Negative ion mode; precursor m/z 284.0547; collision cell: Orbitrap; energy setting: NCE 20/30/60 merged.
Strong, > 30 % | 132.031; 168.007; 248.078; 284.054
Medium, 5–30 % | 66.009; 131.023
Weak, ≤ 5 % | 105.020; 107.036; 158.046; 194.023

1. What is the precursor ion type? [M-H]-
2. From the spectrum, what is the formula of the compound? C10H12ClN5O3
3. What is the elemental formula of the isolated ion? C10H11ClN5O3-
4. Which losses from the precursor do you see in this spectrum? ClH (hydrogen chloride) to 248.078
5. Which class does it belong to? Purine nucleosides / Purine 2-deoxyribonucleosides
6. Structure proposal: Nc1nc(Cl)nc2c1ncn2C1CC(O)C(CO)O1
7. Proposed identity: Cladribine
